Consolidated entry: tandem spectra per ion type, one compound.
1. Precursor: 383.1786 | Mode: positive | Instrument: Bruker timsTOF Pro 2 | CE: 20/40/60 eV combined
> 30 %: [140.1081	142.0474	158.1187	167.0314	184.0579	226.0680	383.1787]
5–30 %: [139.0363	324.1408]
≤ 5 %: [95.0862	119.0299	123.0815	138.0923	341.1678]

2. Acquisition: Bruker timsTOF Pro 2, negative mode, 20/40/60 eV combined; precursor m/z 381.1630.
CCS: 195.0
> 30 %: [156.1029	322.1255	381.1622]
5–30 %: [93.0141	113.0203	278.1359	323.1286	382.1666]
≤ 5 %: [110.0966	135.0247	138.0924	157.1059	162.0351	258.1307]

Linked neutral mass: 382.1713 from 383.1786 as [M+H]+, 382.1703 from 381.1630 as [M-H]-
Formula	C19H24F2N2O4
Fragments	from the [M+H]+ precursor, 184.0579 C9H8F2NO+; 167.0314 C9H5F2O+; 158.1187 C8H16NO2+; 142.0474 C7H6F2N+; 140.1081 C8H14NO+
Smiles	CC(=O)NC(CC(=O)N1CCCCC1CCC(=O)O)c1c(F)cccc1F
